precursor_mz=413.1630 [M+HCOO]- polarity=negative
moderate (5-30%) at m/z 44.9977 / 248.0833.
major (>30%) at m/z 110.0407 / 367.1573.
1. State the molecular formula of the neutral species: C20H21FN4O2
2. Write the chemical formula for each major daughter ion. 367.1573 C20H20FN4O2-, 110.0407 C6H5FN-
3. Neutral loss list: CH2O2 (formic acid from the adduct) to 367.1573
4. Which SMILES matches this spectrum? O=C(Nc1ccc(F)cc1)NC1CCN(C(=O)N2CCc3ccccc32)C1
5. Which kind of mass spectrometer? Orbitrap ID-X
6. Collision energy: merged NCE 15/20/60
